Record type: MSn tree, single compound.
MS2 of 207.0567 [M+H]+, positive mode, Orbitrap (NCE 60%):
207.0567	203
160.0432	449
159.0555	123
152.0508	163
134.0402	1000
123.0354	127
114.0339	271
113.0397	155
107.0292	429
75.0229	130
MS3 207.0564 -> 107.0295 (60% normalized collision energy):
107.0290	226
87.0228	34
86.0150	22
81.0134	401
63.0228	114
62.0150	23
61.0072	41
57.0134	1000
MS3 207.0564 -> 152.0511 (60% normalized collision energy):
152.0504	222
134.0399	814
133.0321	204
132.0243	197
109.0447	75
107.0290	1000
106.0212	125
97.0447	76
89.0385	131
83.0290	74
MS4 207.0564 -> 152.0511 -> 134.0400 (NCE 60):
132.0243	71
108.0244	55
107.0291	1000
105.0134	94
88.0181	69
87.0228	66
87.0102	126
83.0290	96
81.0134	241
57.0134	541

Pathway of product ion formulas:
C10H8FN2O2+ -(C2HNO)-> C8H7FNO+ -(H2O)-> C8H5FN+
MolecularFormula: C10H7FN2O2. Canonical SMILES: O=C(O)c1ccn(-c2ccccc2F)n1. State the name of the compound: 1-(2-fluorophenyl)-1H-pyrazole-3-carboxylic acid.
